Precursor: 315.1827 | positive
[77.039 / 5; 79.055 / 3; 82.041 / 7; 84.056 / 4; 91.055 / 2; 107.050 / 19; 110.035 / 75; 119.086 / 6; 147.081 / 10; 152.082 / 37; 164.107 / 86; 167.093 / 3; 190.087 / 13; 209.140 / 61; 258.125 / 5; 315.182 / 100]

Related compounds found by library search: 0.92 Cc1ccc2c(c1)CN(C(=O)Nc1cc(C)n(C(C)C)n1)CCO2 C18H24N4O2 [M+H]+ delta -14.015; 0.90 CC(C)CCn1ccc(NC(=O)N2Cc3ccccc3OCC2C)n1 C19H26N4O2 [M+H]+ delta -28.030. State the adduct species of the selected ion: [M+H]+. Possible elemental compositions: C17H22N4O2 (+3.7 ppm), C9H27ClN8S (-4.4 ppm), C9H26N6O4S (+5.7 ppm), C14H26N4O2S (-7.1 ppm), C22H22N2 (-9.2 ppm); 26 CHNOPSFCl formulas within 10 ppm. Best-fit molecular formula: C17H22N4O2. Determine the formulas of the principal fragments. 209.140 C10H17N4O+; 164.107 C10H14NO+; 110.035 C4H4N3O+. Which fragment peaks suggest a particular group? 77.039 = phenyl. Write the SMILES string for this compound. c1cn(C(C)C)nc1NC(=O)N1Cc2ccccc2OC(C)C1. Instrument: Bruker timsTOF Pro 2. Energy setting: 20/40/60 eV combined. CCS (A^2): 176.5.
